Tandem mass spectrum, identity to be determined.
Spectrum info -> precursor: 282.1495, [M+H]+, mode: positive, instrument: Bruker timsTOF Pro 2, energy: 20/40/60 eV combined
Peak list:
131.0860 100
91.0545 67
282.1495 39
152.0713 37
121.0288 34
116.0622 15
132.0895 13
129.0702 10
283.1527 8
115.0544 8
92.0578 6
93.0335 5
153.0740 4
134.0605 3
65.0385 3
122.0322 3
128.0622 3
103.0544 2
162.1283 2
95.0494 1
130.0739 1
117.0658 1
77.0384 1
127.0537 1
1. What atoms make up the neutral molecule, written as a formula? C18H19NO2
2. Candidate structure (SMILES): CN(C(=O)c1ccccc1O)C1CCc2ccccc2C1
3. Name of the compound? 2-hydroxy-N-methyl-N-(1,2,3,4-tetrahydronaphthalen-2-yl)benzamide
